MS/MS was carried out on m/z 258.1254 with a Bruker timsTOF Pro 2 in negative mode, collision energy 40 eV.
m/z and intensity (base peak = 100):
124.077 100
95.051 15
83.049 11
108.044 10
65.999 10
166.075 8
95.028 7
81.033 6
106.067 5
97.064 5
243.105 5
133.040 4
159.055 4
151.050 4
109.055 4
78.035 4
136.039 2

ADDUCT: [M-H]-
NEUTRAL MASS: 259.1321
PRECURSOR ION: C14H16N3O2-
FRAGMENTS: 166.075 C8H10N2O2-; 151.050 C7H7N2O2-; 133.040 C7H5N2O-; 124.077 C7H10NO-; 109.055 C6H7NO-; 108.044 C6H6NO-; 106.067 C7H8N-; 95.051 C6H7O-
FORMULA: C14H17N3O2
RDBE: 8
GROUPS: amide, pyridine
NAME: 3-methyl-5-(propan-2-yl)-N-[(pyridin-3-yl)methyl]-1,2-oxazole-4-carboxamide
SMILES: Cc1noc(C(C)C)c1C(=O)NCc1cccnc1
